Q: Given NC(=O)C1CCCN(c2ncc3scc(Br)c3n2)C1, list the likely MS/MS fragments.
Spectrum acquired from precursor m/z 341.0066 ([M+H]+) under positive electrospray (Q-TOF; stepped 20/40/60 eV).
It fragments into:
[295.985,100] "C11H11BrN3S+"
[341.006,83] "C12H14BrN4OS+"
[267.954,53] "C9H7BrN3S+"
[323.980,50] "C12H11BrN3OS+"
[241.939,36] "C7H5BrN3S+"
[212.912,23] "C6H2BrN2S+"
[255.954,11] "C8H7BrN3S+"
[230.922,8]
[214.927,5] "C6H4BrN2S+"
[189.037,5]
[253.938,4] "C8H5BrN3S+"
[229.938,4] "C6H5BrN3S+"
[133.994,3] "C6H2N2S+"
[239.923,2] "C7H3BrN3S+"
[305.969,2] "C12H9BrN3S+"
